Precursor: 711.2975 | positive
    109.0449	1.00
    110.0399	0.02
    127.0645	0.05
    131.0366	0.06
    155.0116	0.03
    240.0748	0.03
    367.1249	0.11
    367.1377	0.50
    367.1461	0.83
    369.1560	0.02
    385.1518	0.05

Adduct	[2M+Na]+
Formula	C19H21FN2O3
Diagnostic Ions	109.0449 = fluorobenzyl
Smiles	O=C(c1cc(C2CC2)on1)N(Cc1ccc(F)cc1)C1CCOCC1
Name	5-cyclopropyl-N-[(4-fluorophenyl)methyl]-N-(oxan-4-yl)-1,2-oxazole-3-carboxamide
Instrument	Bruker timsTOF Pro 2
Collision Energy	60 eV
Ccs	275.7
